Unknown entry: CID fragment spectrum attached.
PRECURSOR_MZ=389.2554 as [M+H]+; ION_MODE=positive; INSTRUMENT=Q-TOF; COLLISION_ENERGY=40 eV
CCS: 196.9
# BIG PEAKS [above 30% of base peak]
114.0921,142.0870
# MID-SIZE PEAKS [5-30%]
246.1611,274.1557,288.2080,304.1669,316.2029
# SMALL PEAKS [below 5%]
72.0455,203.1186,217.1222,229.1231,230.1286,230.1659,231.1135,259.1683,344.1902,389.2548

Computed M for [M+H]+: 389.2554 - 1.0073 = 388.2481
Accurate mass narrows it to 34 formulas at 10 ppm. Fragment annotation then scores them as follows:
C18H33FN4O4 -1.2 ppm, 97%
C21H32N4O3 +1.8 ppm, 99%
C20H37ClN2O3 -3.0 ppm, 96%
Most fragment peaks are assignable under C21H32N4O3, so it is kept (+1.8 ppm, RDBE 8).
Here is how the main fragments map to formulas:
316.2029 C18H26N3O2+, loss of C3H7NO
304.1669 C16H22N3O3+, loss of C5H11N
288.2080 C17H26N3O+, loss of C4H7NO2
274.1557 C15H20N3O2+, loss of C6H13NO
246.1611 C14H20N3O+, loss of C7H13NO2
230.1659 C14H20N3+, loss of C7H13NO3
142.0870 C7H12NO2+, loss of C14H21N3O
114.0921 C6H12NO+, loss of C15H21N3O2
72.0455 C3H6NO+, loss of C18H27N3O2
Putative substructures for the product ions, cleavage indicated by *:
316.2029 *C1CCC(C(=O)Nc2cccc(N3CCN(C(C)C)CC3)c2)O1
288.2080 *CCC(*)C(=O)Nc1cccc(N2CCN(C(C)C)CC2)c1
246.1611 *C(=O)Nc1cccc(N2CCN(C(C)C)CC2)c1
142.0870 *C1CCC(C(=O)N(C)C)O1
Matched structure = (2R,5S)-N2,N2-dimethyl-N5-{3-[4-(propan-2-yl)piperazin-1-yl]phenyl}oxolane-2,5-dicarboxamide, C21H32N4O3, C(=O)(C1CCC(C(=O)Nc2cccc(N3CCN(C(C)C)CC3)c2)O1)N(C)C
Caveat: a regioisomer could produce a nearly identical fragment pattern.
